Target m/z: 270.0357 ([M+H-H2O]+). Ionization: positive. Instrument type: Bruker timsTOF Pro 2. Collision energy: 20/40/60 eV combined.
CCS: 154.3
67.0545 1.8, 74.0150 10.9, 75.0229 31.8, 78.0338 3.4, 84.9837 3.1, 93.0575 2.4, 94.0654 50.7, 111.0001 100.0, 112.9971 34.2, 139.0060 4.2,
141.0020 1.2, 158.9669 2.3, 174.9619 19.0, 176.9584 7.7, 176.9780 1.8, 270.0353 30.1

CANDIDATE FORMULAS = C9H9N3O8 (+0.1 ppm), C6H9F3N5O3P (-1.8 ppm), C12H14ClNO3S (+2.4 ppm), C8H12F2NO6P (+6.8 ppm); 46 CHNOPSFCl formulas within 10 ppm
FORMULA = C12H14ClNO3S
FRAGMENTS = 174.9619 C6H4ClO2S+; 111.0001 C6H4Cl+; 94.0654 C6H8N+; 78.0338 C5H4N+; 75.0229 C6H3+; 74.0150 C6H2+
SMILES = O=S(=O)(c1cccc(Cl)c1)N1CC(O)C2(CC2)C1
NAME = 5-(3-chlorobenzenesulfonyl)-5-azaspiro[2.4]heptan-7-ol
